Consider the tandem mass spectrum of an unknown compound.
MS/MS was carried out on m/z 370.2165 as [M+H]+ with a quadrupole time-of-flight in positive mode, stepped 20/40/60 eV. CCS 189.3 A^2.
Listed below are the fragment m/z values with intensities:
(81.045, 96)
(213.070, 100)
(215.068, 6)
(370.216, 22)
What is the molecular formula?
C18H31N3O3S
Structure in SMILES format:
CC(C)(C)C1OCCC1CNCc1cnn(C2(C)CCS(=O)(=O)C2)c1
